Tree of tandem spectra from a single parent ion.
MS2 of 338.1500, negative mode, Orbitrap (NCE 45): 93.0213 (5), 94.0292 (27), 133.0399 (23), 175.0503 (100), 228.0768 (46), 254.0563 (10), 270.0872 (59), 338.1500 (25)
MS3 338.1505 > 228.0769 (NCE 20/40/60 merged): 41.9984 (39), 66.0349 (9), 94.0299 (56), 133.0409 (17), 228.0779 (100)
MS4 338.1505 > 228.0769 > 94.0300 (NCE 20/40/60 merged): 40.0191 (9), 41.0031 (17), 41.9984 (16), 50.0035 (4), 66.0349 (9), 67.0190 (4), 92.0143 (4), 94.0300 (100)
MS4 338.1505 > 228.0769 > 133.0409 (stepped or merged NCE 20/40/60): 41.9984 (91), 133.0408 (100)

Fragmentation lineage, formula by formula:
C19H20N3O3- -(C7H10O)-> C12H10N3O2- -(C7H6N2O)-> C5H4NO-
C19H20N3O3- -(C7H10O)-> C12H10N3O2- -(C5H5NO)-> C7H5N2O-
Precursor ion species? [M-H]-. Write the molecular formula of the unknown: C19H21N3O3. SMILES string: CC(=O)Nc1cccc(NC(=O)c2ccnc(OC3CCCC3)c2)c1.
